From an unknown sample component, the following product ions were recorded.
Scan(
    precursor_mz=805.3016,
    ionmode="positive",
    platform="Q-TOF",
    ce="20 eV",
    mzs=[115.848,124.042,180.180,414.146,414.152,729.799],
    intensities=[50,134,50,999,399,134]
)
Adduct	[2M+Na]+
Neutral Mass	391.1566
Precursor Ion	C38H50N6NaO8S2+
Fragments	414.146 C19H25N3NaO4S+
Formula	C19H25N3O4S
Rdbe	9
Groups	amide, sulfone, benzene ring, imidazole
Smiles	CC1CN(C(=O)c2ccc3c(c2)[nH]c(=O)n3C2CCCC2)CCS(=O)(=O)C1
